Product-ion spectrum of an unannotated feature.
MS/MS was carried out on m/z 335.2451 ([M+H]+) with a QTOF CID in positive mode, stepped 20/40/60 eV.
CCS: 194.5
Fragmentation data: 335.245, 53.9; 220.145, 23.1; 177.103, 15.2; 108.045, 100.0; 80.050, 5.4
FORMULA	C18H30N4O2
SMILES	Cn1cccc1C(=O)NC1CCN(CCC(=O)NC(C)(C)C)CC1
